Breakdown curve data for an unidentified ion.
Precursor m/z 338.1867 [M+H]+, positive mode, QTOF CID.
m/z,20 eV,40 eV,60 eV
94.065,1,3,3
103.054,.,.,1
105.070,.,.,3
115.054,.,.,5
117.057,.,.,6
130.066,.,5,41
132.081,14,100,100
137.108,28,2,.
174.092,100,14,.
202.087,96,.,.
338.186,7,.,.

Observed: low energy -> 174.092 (C11H12NO+) base peak; high energy -> 132.081 (C9H10N+) base peak.
1. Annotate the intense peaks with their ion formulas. 202.087 C12H12NO2+; 174.092 C11H12NO+; 137.108 C8H13N2+; 132.081 C9H10N+; 130.066 C9H8N+
2. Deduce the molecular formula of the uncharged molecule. C20H23N3O2
3. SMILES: CC(=O)N1Cc2ccccc2CC1C(=O)N(C)CCc1ccccn1
4. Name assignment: (3S)-2-acetyl-N-methyl-N-[2-(pyridin-2-yl)ethyl]-1,2,3,4-tetrahydroisoquinoline-3-carboxamide
